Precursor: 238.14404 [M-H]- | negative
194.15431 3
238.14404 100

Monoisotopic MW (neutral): 239.1521. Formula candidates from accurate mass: C7H22N5O2P (+0.9 ppm), C11H23F2NS (-2.6 ppm), C6H18FN7O2 (+3.0 ppm), C13H21NO3 (-3.5 ppm); 5 CHNOPSFCl formulas within 5 ppm. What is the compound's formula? C13H21NO3. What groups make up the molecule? carboxylic acid; amide. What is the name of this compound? 4-cyclopentaneamidocyclohexane-1-carboxylic acid. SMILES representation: O=C(O)C1CCC(NC(=O)C2CCCC2)CC1. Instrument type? Orbitrap ID-X. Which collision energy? NCE 20%.
